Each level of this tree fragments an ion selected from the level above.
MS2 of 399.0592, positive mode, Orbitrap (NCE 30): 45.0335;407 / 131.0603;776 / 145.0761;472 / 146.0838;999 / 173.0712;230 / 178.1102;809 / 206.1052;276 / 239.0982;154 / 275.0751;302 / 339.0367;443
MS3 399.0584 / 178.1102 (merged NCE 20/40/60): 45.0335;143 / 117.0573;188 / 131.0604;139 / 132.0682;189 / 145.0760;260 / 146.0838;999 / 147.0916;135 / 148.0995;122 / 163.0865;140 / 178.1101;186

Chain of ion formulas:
C17H17ClFN2O4S+, minus C7H3ClFO3S gives C10H14N2O+
- Anyone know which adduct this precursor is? [M+H]+
- Suggest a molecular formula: C17H16ClFN2O4S
- Molecular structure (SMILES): C1Cc2c(NS(=O)(=O)c3cc(F)ccc3Cl)cccc2N1C(=O)COC
